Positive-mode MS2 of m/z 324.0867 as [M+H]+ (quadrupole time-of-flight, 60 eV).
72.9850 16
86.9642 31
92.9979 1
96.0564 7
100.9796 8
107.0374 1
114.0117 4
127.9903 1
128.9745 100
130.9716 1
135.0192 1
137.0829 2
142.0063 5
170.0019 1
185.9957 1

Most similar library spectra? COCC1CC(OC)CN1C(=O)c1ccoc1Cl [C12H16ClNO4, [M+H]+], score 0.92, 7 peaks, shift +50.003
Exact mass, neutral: 323.0785
Elemental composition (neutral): C13H14ClN5O3
Annotate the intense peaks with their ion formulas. 142.0063 C6H5ClNO+; 128.9745 C5H2ClO2+; 100.9796 C4H2ClO+; 96.0564 C4H6N3+; 72.9850 C3H2Cl+
Inferred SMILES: CNC(=O)C1Cn2c(C)nnc2CN1C(=O)c1ccoc1Cl
